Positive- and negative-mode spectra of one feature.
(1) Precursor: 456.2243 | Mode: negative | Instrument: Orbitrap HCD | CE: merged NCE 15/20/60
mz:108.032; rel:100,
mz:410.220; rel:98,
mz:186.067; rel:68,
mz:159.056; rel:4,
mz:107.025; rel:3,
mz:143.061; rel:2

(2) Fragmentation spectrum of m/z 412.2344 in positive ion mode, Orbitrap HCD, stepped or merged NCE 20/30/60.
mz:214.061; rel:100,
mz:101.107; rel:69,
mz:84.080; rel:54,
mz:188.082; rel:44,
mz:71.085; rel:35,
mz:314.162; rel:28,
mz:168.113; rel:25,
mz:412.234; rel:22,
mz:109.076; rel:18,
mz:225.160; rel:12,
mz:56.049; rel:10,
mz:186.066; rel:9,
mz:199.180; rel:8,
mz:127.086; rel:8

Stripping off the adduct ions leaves 411.2261 from 456.2243 as [M+HCOO]-; 411.2271 from 412.2344 as [M+H]+.
FORMULA	C22H29N5O3
FRAGMENTS	from the [M+HCOO]- precursor, 410.220 C22H28N5O3-; 186.067 C10H8N3O-; 159.056 C9H7N2O-
SMILES	c1ccc(Oc2ccc(NC(=O)NC3CCN(C(=O)C(CC)CC)CC3)cn2)cn1
